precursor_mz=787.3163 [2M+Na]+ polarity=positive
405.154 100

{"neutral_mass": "382.1641", "formula": "C20H22N4O4", "rdbe": "12", "instrument": "Bruker timsTOF Pro 2", "collision_energy": "40 eV", "ccs": "262.0"}
